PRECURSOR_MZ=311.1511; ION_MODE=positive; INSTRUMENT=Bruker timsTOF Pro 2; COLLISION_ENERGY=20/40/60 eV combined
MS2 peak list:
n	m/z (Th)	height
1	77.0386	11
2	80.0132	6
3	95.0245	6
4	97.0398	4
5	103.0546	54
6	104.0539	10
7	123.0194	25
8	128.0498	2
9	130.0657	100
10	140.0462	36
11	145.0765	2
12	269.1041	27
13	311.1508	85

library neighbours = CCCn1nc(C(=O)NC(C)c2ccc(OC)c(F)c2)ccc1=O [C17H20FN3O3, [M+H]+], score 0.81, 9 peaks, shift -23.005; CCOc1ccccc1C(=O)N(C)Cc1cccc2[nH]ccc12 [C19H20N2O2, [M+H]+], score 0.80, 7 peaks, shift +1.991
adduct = [M+H]+
formula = C17H18N4O2
fragments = 269.1041 C14H13N4O2+; 140.0462 C5H6N3O2+; 130.0657 C9H8N+; 123.0194 C5H3N2O2+; 103.0546 C8H7+
neutral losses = C3H6 (propene) to 269.1041
diagnostic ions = 77.0386 = phenyl
name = N-[1-(4-cyanophenyl)ethyl]-6-oxo-1-propyl-1,6-dihydropyridazine-3-carboxamide
smiles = CCCn1nc(C(=O)NC(C)c2ccc(C#N)cc2)ccc1=O
